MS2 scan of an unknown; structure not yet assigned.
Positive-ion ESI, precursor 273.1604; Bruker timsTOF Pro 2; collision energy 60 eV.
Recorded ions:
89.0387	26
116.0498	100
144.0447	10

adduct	[M+H]+
fragments	144.0447 C9H6NO+; 116.0498 C8H6N+
formula	C16H20N2O2
smiles	COC1(C)CCCN(C(=O)c2ccc3[nH]ccc3c2)C1
